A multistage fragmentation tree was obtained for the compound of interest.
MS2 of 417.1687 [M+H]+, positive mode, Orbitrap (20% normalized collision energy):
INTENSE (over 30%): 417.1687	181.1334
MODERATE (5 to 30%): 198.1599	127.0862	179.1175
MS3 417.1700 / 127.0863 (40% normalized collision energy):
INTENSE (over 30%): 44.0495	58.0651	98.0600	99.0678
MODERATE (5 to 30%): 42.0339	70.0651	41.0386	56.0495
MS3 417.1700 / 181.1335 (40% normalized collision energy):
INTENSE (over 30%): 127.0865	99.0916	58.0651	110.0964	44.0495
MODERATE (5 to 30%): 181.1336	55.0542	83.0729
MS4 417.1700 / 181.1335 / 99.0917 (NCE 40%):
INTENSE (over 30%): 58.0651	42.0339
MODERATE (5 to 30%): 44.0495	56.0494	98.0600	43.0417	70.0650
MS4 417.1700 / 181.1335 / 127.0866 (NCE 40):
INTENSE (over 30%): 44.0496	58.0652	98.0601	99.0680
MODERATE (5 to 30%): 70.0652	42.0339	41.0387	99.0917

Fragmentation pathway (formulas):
C21H26ClN4O3+, minus C15H15ClN2O2 gives C6H11N2O+
C21H26ClN4O3+, minus C11H9ClN2O2 gives C10H17N2O+, minus C5H6O gives C5H11N2+
C21H26ClN4O3+, minus C11H9ClN2O2 gives C10H17N2O+, minus C4H6 gives C6H11N2O+
Anyone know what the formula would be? C21H25ClN4O3
Report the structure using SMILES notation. CN1CCC(N2CCC(NC(=O)Cc3coc(-c4ccc(Cl)cc4)n3)CC2)C1=O
